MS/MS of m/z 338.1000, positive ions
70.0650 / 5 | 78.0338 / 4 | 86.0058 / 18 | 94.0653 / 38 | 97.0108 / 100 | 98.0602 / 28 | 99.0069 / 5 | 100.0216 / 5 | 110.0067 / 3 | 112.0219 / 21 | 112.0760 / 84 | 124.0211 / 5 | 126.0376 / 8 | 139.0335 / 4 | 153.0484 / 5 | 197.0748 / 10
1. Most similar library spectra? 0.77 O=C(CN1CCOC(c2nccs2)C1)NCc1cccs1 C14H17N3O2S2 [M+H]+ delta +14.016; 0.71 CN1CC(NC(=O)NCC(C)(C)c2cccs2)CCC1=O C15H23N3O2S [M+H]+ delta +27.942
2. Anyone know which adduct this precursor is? [M+H]+
3. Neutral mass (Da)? 337.0919
4. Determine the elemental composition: C15H19N3O2S2
5. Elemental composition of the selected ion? C15H20N3O2S2+
6. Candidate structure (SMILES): CC(C(=O)NCc1cccs1)N1CCOC(c2nccs2)C1
7. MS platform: Bruker timsTOF Pro 2
8. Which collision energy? 60 eV
9. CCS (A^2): 176.9
